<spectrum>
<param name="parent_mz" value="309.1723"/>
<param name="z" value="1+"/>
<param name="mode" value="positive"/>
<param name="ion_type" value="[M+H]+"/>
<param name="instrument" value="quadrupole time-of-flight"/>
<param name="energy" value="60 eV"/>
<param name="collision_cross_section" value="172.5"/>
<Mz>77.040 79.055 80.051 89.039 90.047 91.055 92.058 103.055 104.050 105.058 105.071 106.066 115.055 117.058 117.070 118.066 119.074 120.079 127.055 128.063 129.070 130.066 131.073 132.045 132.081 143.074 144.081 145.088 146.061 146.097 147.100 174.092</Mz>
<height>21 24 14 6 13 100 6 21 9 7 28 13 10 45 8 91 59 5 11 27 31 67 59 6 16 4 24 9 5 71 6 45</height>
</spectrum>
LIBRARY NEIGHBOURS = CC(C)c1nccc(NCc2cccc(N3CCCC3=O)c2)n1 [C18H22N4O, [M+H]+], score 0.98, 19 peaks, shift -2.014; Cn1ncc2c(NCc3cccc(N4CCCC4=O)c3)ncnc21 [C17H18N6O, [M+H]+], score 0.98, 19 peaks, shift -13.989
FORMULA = C18H20N4O
FRAGMENTS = 146.097 C10H12N+; 118.066 C8H8N+; 91.055 C7H7+
SMILES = O=C1CCCN1c1cccc(CNc2ccnc(C3CC3)n2)c1
